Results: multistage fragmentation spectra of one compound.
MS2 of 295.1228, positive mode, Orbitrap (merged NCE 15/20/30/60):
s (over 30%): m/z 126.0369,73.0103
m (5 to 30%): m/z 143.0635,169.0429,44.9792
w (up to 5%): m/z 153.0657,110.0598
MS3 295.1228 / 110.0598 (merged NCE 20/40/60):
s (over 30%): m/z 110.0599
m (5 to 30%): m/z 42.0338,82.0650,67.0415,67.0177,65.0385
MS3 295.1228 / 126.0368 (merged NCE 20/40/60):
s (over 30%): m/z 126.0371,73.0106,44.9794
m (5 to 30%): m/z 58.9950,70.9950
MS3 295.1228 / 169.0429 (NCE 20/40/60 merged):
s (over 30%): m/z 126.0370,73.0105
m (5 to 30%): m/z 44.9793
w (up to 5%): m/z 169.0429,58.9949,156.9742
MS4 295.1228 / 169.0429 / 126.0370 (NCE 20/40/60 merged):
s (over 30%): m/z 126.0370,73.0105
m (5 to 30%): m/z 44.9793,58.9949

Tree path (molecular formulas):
C13H19N4O2S+, minus C7H11N3OS gives C6H8NO+
C13H19N4O2S+, minus C7H11N3O2 gives C6H8NS+
C13H19N4O2S+, minus C6H10N2O gives C7H9N2OS+, minus CHNO gives C6H8NS+
Question: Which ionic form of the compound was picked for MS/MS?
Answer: [M+H]+
Question: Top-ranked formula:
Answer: C13H18N4O2S
Question: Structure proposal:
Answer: O=C(Nc1c(C)noc1CC)NC(C)c1ncc(C)s1
